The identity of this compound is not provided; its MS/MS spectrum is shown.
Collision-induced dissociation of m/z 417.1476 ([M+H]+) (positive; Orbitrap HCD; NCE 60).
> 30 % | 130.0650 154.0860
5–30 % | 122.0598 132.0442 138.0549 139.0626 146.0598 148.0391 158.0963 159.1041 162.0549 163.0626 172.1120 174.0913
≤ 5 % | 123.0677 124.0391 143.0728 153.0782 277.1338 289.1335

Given [M+H]+, one obtains M = 417.1476 - 1.0073 = 416.1403 Da.
97 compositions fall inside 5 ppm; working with C21H24N2O5S (-0.6 ppm; RDBE 11).
So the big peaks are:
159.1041 C11H13N+, loss of C10H12NO5S
154.0860 C8H12NO2+, loss of C13H13NO3S
146.0598 C9H8NO+, loss of C12H17NO4S
139.0626 C7H9NO2+, loss of C14H16NO3S
130.0650 C9H8N+, loss of C12H17NO5S
Bond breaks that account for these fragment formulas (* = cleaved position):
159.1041 *c1cn(CCC)c2ccccc12
154.0860 *Nc1ccc(OC)cc1OC
130.0650 *Cn1cc(*)c2ccccc21
The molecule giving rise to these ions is c1cc(OC)cc(OC)c1NC(=O)CS(=O)(=O)c1cn(CCC)c2ccccc12 (C21H24N2O5S).
